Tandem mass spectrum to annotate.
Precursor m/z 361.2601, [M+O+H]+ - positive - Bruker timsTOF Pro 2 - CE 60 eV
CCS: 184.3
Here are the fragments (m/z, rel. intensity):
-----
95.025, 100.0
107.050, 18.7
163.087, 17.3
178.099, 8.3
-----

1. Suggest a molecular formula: C20H32N4O
2. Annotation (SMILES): O=C(c1ccnn1C1CCCC1)N1CCCC(N2CCCCCC2)C1
